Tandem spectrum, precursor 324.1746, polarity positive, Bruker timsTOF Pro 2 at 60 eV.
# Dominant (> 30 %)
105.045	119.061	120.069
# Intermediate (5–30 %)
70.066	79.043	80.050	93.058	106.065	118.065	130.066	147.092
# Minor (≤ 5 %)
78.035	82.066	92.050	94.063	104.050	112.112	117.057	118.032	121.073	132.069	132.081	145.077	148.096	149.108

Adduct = [M+H]+
Precursor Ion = C16H26N3O2S+
Formula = C16H25N3O2S
Groups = sulfonamide; pyridine; piperidine; pyrrolidine
Smiles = O=S(=O)(N1CCC(CC)CC1)N1CCCC1c1cccnc1
Name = 3-{1-[(4-ethylpiperidin-1-yl)sulfonyl]pyrrolidin-2-yl}pyridine
